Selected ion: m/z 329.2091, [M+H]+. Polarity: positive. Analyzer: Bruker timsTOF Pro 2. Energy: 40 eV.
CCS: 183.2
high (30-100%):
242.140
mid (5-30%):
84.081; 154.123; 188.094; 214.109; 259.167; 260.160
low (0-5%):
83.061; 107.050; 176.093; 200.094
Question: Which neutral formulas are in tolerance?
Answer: C9H26ClFN10 (+1.1 ppm), C17H24N6O (+2.0 ppm), C17H32N2S2 (+3.5 ppm), C16H28N2O5 (+6.1 ppm); 25 CHNOPSFCl formulas within 10 ppm
Question: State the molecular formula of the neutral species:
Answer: C17H24N6O
Question: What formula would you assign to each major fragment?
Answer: 242.140 C13H16N5+, 214.109 C11H12N5+, 188.094 C9H10N5+
Question: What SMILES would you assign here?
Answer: CCCC(=O)NC1CCCN(c2ccc(-n3ccc(C)n3)nn2)C1
